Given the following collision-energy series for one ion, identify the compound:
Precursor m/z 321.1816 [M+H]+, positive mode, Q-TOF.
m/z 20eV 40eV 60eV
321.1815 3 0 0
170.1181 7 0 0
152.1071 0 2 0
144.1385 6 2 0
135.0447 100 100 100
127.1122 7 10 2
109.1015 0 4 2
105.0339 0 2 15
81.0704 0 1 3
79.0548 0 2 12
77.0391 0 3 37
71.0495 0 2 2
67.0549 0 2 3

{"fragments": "135.0447 C8H7O2+; 105.0339 C7H5O+; 79.0548 C6H7+; 77.0391 C6H5+", "formula": "C17H24N2O4", "smiles": "C1Oc2ccc(CNC(=O)NCCCC3CCCCO3)cc2O1"}
